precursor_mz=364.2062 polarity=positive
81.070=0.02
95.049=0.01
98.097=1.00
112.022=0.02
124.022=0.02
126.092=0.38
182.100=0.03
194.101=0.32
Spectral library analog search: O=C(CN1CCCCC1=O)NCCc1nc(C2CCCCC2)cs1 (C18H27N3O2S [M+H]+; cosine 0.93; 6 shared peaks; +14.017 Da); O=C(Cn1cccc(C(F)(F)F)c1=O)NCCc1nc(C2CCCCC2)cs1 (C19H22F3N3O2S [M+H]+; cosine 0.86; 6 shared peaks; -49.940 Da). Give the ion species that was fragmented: [M+H]+. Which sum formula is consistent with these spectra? C19H29N3O2S. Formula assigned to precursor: C19H30N3O2S+. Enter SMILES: O=C1CCCCCN1CC(=O)NCCc1nc(C2CCCCC2)cs1. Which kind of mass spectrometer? Bruker timsTOF Pro 2. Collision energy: 60 eV. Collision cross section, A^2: 186.2.
